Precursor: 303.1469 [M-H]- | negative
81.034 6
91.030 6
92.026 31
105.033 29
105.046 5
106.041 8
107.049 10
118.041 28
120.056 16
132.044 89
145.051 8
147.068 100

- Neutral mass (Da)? 304.1535
- Molecular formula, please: C15H20N4O3
- State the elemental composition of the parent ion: C15H19N4O3-
- Proposed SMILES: Cc1cc2c(NCC(C(=O)O)C3CCOCC3)nccn2n1
- Which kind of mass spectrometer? Bruker timsTOF Pro 2
- Which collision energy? 60 eV
- CCS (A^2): 176.8
